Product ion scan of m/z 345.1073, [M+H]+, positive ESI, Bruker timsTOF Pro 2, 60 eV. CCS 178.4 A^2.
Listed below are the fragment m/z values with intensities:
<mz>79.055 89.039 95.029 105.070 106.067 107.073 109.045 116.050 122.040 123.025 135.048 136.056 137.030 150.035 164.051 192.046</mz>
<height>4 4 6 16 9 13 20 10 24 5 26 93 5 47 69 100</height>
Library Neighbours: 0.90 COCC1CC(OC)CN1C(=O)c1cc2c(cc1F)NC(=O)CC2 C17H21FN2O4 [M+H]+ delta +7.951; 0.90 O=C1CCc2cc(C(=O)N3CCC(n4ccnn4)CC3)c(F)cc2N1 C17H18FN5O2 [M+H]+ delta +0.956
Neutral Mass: 344.0995
Formula: C18H17FN2O2S
Fragments: 192.046 C10H7FNO2+; 164.051 C9H7FNO+; 136.056 C8H7FN+
Diagnostic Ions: 109.045 = fluorobenzyl
Smiles: CSc1cccc(N(C)C(=O)c2cc3c(cc2F)NC(=O)CC3)c1
Name: 7-fluoro-N-methyl-N-[3-(methylsulfanyl)phenyl]-2-oxo-1,2,3,4-tetrahydroquinoline-6-carboxamide
